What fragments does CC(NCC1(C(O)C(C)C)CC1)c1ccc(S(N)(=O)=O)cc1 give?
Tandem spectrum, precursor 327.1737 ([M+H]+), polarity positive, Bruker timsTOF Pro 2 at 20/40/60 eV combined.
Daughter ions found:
major (> 30 %)	120.0817 [C8H10N+] / 126.1284 [C8H16N+] / 184.0436 [C8H10NO2S+] / 309.1641 [C16H25N2O2S+]
moderate (5–30 %)	77.0394 [C6H5+] / 81.0707 [C6H9+] / 91.0548 [C7H7+] / 103.0553 [C8H7+] / 104.0621 [C8H8+] / 105.0700 [C8H9+] / 109.1017 [C8H13+] / 121.0654 / 213.0702 [C9H13N2O2S+] / 239.0856 [C11H15N2O2S+] / 327.1751 [C16H27N2O3S+]
minor (≤ 5 %)	93.0707 [C7H9+]
